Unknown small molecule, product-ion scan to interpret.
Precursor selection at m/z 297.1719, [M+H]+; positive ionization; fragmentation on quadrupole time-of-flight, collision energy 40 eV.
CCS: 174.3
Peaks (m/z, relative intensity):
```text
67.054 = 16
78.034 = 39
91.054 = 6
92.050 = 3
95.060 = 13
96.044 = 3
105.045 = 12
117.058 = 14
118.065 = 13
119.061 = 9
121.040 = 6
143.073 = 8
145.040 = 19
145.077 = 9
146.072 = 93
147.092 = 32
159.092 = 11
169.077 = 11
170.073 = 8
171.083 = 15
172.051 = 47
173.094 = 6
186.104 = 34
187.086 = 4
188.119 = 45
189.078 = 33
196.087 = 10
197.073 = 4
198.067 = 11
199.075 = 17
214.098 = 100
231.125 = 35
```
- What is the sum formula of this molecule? C17H20N4O
- Annotated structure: CC(C)c1c(C(=O)NC2CC=CC2)cnn1-c1ccccn1
